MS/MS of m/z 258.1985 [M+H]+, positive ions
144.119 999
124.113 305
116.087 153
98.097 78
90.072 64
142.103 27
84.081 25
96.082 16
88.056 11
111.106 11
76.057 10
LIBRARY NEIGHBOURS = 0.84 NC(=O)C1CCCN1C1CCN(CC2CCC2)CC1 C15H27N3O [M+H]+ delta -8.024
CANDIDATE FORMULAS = C15H28ClN (+0.8 ppm), C13H24FN3O (+3.4 ppm), C13H27N3S (-5.2 ppm), C6H21F2N9 (+9.4 ppm); 5 CHNOPSFCl formulas within 10 ppm
FORMULA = C13H24FN3O
SMILES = NC(=O)C1CCCN1C1CCN(CCCF)CC1
INSTRUMENT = Bruker timsTOF Pro 2
COLLISION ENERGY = 40 eV
